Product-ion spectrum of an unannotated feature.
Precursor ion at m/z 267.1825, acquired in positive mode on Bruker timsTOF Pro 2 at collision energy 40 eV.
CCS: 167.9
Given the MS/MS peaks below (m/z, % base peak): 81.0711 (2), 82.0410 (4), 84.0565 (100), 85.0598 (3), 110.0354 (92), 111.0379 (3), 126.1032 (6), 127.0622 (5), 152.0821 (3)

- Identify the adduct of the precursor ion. [M+H]+
- Candidate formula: C13H22N4O2
- Propose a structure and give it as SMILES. CC1(NC(=O)Nc2ccnn2C(C)C)CCOCC1
